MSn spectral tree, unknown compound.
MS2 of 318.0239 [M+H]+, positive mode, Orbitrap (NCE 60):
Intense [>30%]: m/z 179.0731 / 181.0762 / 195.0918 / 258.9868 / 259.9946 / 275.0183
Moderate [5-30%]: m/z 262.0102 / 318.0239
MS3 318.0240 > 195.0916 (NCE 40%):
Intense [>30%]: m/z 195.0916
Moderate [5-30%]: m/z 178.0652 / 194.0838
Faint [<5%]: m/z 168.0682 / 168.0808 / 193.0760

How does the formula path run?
C14H13BrN3O+ -(CH2BrNO)-> C13H11N2+
Formula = C14H12BrN3O
Smiles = Nc1ncc(Br)cc1-c1ccc2c(c1)CCNC2=O
